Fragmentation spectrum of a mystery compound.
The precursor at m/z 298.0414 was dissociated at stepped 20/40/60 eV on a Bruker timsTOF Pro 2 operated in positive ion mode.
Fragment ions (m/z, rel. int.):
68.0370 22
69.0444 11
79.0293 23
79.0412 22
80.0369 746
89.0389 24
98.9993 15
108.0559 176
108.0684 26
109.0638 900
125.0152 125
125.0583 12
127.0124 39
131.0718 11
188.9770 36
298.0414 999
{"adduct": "[M+H]+", "neutral_mass": "297.0339", "precursor_ion": "C12H13ClN3O2S+", "fragments": "188.9770 C7H6ClO2S+; 125.0152 C7H6Cl+; 108.0559 C5H6N3+; 80.0369 C4H4N2+", "diagnostic_ions": "125.0152 = chlorobenzyl", "formula": "C12H12ClN3O2S", "rdbe": "8", "groups": "aniline nitrogen; sulfonamide; benzene ring; aryl chloride", "smiles": "Cc1c(Cl)cccc1S(=O)(=O)N(C)c1cnccn1"}
